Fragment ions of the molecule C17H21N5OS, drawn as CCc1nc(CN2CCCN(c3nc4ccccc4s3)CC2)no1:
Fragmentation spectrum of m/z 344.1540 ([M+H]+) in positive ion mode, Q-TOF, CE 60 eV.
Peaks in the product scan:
strong (>30%): 163.0331 [C8H7N2S+] 203.0646 [C11H11N2S+] 136.0221 [C7H6NS+] 109.0110
medium (5-30%): 150.0378 80.0495 [C5H6N+] 177.0489 [C9H9N2S+] 134.0065 [C7H4NS+]
